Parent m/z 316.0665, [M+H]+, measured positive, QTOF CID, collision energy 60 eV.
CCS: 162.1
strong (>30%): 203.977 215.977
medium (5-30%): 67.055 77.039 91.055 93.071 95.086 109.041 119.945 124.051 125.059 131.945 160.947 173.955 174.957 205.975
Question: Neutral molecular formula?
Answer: C12H18BrN3O2
Question: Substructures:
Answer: alcohol, aniline nitrogen, aryl bromide
Question: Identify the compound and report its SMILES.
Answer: Cn1ncc(NCC2(O)CCCCC2)c(Br)c1=O
